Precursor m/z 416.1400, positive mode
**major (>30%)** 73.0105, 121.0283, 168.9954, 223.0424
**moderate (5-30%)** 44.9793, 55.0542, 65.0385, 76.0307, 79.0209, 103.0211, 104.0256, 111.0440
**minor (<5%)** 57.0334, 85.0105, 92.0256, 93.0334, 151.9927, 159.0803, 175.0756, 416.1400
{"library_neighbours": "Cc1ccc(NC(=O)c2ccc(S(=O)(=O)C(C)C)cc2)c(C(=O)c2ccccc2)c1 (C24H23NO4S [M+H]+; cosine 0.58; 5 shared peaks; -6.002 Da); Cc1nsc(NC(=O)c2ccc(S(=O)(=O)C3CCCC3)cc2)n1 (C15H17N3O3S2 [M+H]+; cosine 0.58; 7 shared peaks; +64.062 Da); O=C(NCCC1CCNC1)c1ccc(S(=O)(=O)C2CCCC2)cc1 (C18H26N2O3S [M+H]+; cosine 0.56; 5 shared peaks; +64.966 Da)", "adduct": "[M+H]+", "candidate_formulas": "C16H28ClFNO6P (+0.1 ppm), C18H23ClF5NO2 (-2.5 ppm), C19H21N5O4S (+3.1 ppm); 84 CHNOPSFCl formulas within 5 ppm", "formula": "C19H21N5O4S", "groups": "amide, sulfone, nitrile, benzene ring, morpholine, pyrazole", "smiles": "N#Cc1c(N2CCOCC2)n[nH]c1NC(=O)c1ccc(S(=O)(=O)CC2CC2)cc1", "instrument": "Orbitrap ID-X, MSn scans merged into one pseudo-MS2", "collision_energy": "merged NCE 20/30/40/60"}
